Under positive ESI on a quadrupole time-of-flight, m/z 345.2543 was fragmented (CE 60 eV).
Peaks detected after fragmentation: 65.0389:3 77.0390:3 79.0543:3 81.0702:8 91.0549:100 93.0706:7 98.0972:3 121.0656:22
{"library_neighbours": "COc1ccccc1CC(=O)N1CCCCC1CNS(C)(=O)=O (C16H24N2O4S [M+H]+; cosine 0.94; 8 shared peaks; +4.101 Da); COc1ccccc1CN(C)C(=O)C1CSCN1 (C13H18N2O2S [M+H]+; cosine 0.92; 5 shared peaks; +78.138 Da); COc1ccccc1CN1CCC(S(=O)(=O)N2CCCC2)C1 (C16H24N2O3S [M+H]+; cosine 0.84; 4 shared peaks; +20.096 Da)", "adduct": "[M+H]+", "formula": "C21H32N2O2", "fragments": "121.0656 C8H9O+; 93.0706 C7H9+; 91.0549 C7H7+; 81.0702 C6H9+", "diagnostic_ions": "77.0390 = phenyl", "smiles": "C1CCC(CNC2CCC(NC(C)=O)CC2)(c2ccccc2OC)C1"}
